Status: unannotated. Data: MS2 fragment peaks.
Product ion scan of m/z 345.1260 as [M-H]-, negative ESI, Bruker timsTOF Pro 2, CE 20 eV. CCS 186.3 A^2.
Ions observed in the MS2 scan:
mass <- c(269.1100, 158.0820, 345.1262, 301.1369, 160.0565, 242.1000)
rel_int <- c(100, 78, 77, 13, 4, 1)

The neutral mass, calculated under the [M-H]- assumption, is 345.1260 + 1.0073 = 346.1333 Da.
The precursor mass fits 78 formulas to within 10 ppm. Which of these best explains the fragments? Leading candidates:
C9H21F2N6O4P +0.8 ppm, 100%
C18H19FN2O4 +1.1 ppm, 100%
C15H20F2N2O5 -2.2 ppm, 100%
C10H26N4O5S2 -3.4 ppm, 100%
C18H22N2O3S -5.3 ppm, 100%
Both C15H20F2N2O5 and C18H19FN2O4 rationalize the MS/MS pattern to the same extent, and the correct formula is C18H19FN2O4 (+1.1 ppm, RDBE 10).
Explained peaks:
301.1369 C17H18FN2O2-, loss of carbon dioxide (CO2)
269.1100 C16H14FN2O-, loss of C2H4O3
160.0565 C10H7FN-, loss of C8H11NO4
158.0820 C7H12NO3-, loss of C11H6FNO
Pieces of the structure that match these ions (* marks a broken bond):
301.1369 *C1(COC)CCN(C(=O)c2c[nH]cc2-c2ccc(F)cc2)C1
269.1100 *CC1(*)CCN(C(=O)c2c[nH]cc2-c2ccc(F)cc2)C1
160.0565 *c1c[nH]cc1-c1ccc(F)cc1
158.0820 *N1CCC(COC)(C(=O)O)C1
Our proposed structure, [nH]1cc(C(=O)N2CCC(COC)(C(=O)O)C2)c(-c2ccc(F)cc2)c1, matches the formula C18H19FN2O4.
